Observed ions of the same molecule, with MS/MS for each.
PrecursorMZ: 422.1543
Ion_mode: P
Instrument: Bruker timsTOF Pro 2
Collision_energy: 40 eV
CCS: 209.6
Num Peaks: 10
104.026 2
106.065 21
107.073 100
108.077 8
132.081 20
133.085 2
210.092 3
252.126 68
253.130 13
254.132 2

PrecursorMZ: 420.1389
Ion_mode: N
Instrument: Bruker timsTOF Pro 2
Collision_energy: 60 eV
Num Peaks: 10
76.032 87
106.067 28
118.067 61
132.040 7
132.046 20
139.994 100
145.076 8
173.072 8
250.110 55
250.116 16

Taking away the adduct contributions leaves 421.1470 from 422.1543 as [M+H]+, 421.1462 from 420.1389 as [M-H]-.
What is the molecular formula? C23H23N3O3S
Can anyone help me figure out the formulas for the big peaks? from the [M-H]- precursor, 250.110 C16H14N2O-, 132.046 C8H6NO-, 118.067 C8H8N-, 106.067 C7H8N-, 76.032 C6H4-
SMILES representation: CN(c1ccccc1)S(=O)(=O)c1ccc(C(=O)NCC2(c3ccncc3)CC2)cc1
